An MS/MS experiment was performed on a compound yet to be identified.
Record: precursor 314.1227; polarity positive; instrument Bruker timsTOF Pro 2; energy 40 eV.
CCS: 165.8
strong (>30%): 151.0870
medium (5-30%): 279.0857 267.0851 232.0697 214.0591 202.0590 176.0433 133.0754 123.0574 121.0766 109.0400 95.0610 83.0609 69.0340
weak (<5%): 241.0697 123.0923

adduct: [M+H]+
neutral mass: 313.1150
precursor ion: C13H15F3N5O+
fragments: 214.0591 C9H7F3N3+, 176.0433 C6H5F3N3+, 151.0870 C8H11N2O+, 133.0754 C8H9N2+, 83.0609 C4H7N2+
formula: C13H14F3N5O
rdbe: 8
groups: aniline nitrogen, pyrazole, trifluoromethyl
smiles: Cn1nccc1C1OCCC1Nc1ccc(C(F)(F)F)nn1
